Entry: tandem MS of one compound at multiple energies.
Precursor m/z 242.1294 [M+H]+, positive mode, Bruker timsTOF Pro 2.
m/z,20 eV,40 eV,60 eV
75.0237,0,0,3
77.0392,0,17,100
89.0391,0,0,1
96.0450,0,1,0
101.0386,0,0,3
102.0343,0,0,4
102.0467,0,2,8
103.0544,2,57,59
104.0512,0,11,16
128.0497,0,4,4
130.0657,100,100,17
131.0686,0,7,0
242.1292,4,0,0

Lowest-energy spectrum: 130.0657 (C9H8N+) on top. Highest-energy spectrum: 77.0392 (C6H5+) on top.
1. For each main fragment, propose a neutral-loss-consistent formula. 130.0657 C9H8N+, 104.0512 C7H6N+, 103.0544 C8H7+, 77.0392 C6H5+
2. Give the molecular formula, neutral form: C14H15N3O
3. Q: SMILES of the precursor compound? Cc1cc(CNCc2ccc(C#N)c(C)c2)on1
